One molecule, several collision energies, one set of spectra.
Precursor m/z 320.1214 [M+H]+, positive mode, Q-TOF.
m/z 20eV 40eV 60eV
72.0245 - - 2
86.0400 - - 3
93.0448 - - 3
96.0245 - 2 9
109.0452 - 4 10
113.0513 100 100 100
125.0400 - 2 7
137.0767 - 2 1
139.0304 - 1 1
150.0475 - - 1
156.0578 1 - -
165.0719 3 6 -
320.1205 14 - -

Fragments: 113.0513 C5H6FN2+; 109.0452 C7H6F+
Formula: C16H15F2N3O2
Smiles: O=C(Nc1ccncc1F)NC1CCCOc2cc(F)ccc21
